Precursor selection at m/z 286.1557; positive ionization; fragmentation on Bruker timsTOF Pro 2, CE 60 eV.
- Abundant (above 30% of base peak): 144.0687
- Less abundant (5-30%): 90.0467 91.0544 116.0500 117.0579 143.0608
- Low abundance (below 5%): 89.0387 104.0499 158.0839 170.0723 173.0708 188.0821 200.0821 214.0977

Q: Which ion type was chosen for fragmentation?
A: [M+H]+
Q: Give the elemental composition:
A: C16H19N3O2
Q: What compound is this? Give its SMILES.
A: CC1COCC(C)N1C(=O)c1ccc(-n2ccnc2)cc1
